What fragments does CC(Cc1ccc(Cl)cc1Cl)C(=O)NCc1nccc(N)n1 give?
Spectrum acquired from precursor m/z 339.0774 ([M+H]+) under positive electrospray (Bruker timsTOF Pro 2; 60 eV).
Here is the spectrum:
158.977[1000] [C7H5Cl2+];
96.056[137] [C4H6N3+];
81.045[86] [C4H5N2+];
123.000[73] [C7H4Cl+];
125.083[68] [C5H9N4+];
108.056[58] [C5H6N3+];
109.064[26]
